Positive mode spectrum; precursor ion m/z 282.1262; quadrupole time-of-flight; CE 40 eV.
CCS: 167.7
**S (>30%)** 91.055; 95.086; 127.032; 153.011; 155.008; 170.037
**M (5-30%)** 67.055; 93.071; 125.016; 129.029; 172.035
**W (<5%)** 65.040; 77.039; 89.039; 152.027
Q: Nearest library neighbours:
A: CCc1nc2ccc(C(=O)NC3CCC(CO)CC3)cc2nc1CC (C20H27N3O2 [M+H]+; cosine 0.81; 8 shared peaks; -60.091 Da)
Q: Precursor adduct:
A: [M+H]+
Q: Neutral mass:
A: 281.1183
Q: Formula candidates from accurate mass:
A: C15H20ClNO2 (+2.4 ppm), C14H20NO3P (+3.0 ppm), C13H19N3O2S (-3.1 ppm), C10H20FN3O3S (-7.2 ppm); 24 CHNOPSFCl formulas within 10 ppm
Q: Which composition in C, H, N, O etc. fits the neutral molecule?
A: C15H20ClNO2
Q: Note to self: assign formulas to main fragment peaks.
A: 170.037 C8H9ClNO+; 153.011 C8H6ClO+; 127.032 C7H8Cl+; 95.086 C7H11+; 91.055 C7H7+
Q: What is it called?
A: 2-chloro-N-[4-(hydroxymethyl)cyclohexyl]-3-methylbenzamide
Q: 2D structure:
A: c1(C(=O)NC2CCC(CO)CC2)cccc(C)c1Cl
